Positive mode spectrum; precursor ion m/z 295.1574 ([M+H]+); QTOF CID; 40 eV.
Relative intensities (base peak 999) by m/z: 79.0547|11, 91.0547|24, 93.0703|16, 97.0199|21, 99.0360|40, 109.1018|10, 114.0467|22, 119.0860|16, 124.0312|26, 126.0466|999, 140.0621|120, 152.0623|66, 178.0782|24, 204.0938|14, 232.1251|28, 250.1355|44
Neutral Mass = 294.1492
Formula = C14H19FN4O2
Groups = amide, aniline nitrogen, piperidine, pyrimidine, aryl fluoride
Smiles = NC(=O)C1CCC(C2CCN(c3ncc(F)cn3)CC2)O1
Name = (2R,5S)-5-[1-(5-fluoropyrimidin-2-yl)piperidin-4-yl]oxolane-2-carboxamide
